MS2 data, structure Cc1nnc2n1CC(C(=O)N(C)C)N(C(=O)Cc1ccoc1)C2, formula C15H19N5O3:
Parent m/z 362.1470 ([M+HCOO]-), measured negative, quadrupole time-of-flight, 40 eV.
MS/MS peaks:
109.0518:65 135.0676:155 152.0722:141 163.0635:202 176.0353:458 208.1203:966 221.0931:999 271.0845:123
Ion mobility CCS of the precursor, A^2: 178.6
